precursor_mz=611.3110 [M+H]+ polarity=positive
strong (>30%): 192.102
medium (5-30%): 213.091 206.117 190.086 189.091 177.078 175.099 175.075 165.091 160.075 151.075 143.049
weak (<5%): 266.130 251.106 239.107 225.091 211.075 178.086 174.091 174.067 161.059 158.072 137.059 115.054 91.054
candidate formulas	C37H42N2O6 (-0.9 ppm), C29H44ClFN6O5 (-1.4 ppm), C24H50O17 (-1.8 ppm), C25H54Cl2FN4O3PS (+3.6 ppm); 246 CHNOPSFCl formulas within 5 ppm
formula	C37H42N2O6
class	Organoheterocyclic compounds > Isoquinolines and derivatives > Benzylisoquinolines
groups	phenol, methoxy, tertiary amine, benzene ring
smiles	COc1cc2c(cc1O)C(Cc1ccc(O)c(Oc3ccc(CC4c5cc(OC)c(OC)cc5CCN4C)cc3)c1)N(C)CC2
name	Daurisoline
instrument	Orbitrap ID-X
collision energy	60% (normalized)
